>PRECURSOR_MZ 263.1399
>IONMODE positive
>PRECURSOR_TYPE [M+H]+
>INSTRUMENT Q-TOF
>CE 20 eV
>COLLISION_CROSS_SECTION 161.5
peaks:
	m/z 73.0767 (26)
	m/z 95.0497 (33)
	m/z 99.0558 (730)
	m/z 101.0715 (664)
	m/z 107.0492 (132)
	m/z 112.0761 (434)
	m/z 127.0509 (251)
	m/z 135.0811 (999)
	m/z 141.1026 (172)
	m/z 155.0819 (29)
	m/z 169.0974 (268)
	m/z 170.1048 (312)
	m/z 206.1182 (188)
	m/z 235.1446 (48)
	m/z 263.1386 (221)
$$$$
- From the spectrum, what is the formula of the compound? C14H18N2O3
- Name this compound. 4-(2-phenoxybutanoyl)piperazin-2-one
- Tentative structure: CCC(Oc1ccccc1)C(=O)N1CCNC(=O)C1
